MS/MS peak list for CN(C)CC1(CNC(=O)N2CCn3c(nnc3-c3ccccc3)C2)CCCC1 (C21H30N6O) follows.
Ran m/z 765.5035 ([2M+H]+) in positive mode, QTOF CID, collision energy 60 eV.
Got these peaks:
183.1499 40
201.1141 26
338.1990 16
383.2565 100
